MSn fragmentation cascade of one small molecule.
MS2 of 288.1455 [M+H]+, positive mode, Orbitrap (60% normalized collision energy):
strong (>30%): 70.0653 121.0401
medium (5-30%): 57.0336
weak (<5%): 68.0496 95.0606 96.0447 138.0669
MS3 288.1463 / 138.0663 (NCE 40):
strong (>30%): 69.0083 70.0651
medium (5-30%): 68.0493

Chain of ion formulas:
C14H18N5O2+, minus C8H10N2O gives C6H8N3O+
{"formula": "C14H17N5O2", "smiles": "C(C)c1nc(C2CCCN2C(=O)Nc2ccncc2)no1"}
